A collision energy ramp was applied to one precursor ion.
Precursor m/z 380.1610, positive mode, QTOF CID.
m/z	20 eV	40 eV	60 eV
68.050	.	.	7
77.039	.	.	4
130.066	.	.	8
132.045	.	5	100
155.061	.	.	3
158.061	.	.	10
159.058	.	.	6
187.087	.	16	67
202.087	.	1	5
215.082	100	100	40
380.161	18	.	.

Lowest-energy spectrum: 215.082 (C12H11N2O2+) on top. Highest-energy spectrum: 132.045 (C8H6NO+) on top.
{"adduct": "[M+H]+", "formula": "C21H21N3O4", "smiles": "Cn1c(CCC(=O)Nc2ccc3c(c2)OCCCO3)nc2ccccc2c1=O"}
